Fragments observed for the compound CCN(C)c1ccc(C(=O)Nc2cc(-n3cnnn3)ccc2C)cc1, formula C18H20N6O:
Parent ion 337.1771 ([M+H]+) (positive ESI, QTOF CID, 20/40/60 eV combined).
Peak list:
77.0387 62
79.0543 59
106.0654 98
119.0727 58
134.0605 188
134.0971 48
136.1125 50
162.0920 999
CCS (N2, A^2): 179.1
